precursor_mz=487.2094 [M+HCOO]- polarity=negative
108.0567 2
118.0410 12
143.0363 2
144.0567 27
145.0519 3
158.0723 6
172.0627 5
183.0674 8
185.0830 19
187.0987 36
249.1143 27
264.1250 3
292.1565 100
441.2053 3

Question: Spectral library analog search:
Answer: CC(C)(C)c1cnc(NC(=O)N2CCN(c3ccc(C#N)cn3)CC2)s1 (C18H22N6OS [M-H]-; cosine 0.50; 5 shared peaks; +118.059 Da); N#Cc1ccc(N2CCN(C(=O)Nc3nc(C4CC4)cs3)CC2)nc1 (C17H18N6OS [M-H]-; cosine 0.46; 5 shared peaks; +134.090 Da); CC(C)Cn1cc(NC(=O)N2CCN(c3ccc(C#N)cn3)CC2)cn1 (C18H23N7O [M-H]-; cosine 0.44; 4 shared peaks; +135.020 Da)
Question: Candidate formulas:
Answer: C25H26N6O2 (-1.2 ppm), C19H31ClF4N4O (-2.4 ppm), C16H34N4O8S (+3.3 ppm); 74 CHNOPSFCl formulas within 5 ppm
Question: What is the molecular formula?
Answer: C25H26N6O2
Question: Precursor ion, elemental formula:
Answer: C26H27N6O4-
Question: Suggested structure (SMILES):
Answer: COc1ccc(NC(=O)N2CCC3(C2)Nc2cccnc2N=C3NCc2ccccc2)cc1
Question: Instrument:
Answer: Orbitrap ID-X, MSn scans merged into one pseudo-MS2
Question: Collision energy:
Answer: merged NCE 15/20/40/60
